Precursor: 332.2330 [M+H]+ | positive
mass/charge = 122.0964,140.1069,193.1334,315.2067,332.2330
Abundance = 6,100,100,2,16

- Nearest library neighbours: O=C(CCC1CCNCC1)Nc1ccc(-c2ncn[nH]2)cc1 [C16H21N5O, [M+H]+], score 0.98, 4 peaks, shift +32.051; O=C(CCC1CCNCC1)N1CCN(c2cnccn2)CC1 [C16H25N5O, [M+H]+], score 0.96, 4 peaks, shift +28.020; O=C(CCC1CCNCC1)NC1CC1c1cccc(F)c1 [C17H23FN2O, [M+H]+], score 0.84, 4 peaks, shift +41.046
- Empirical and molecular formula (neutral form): C19H29N3O2
- IHD? 7
- Identify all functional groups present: amide, methoxy, secondary amine, aniline nitrogen, benzene ring, piperidine, piperazine
- In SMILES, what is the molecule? COc1cccc(N2CCN(C(=O)CCC3CCNCC3)CC2)c1
- Instrument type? Orbitrap ID-X
- Collision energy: NCE 30%
